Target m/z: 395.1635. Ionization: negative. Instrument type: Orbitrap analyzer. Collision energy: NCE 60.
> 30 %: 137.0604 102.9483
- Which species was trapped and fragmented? [M+Cl]-
- Formula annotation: C21H28O5
- Fragment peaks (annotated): 137.0604 C8H9O2-
- Anyone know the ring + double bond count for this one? 8
- Class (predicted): Lipids and lipid-like molecules > Steroids and steroid derivatives > Hydroxysteroids
- Elucidated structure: C1C(=O)C2C(CCC3=CC(=O)CCC32C)C2CCC(O)(C(=O)CO)C12C
- Name: cortisone
